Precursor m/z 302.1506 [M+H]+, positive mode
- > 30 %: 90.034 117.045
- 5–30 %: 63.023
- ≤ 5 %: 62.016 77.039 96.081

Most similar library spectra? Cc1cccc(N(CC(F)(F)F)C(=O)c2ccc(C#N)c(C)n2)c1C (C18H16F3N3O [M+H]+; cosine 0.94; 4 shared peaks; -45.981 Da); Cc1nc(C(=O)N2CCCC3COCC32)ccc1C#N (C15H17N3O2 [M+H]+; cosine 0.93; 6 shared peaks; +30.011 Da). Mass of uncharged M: 301.1426. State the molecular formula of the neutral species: C16H19N3O3. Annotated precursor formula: C16H20N3O3+. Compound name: 3-[1-(5-cyano-6-methylpyridine-2-carbonyl)piperidin-3-yl]propanoic acid. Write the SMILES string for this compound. Cc1nc(C(=O)N2CCCC(CCC(=O)O)C2)ccc1C#N. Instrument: Bruker timsTOF Pro 2. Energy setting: 60 eV. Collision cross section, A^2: 170.1.
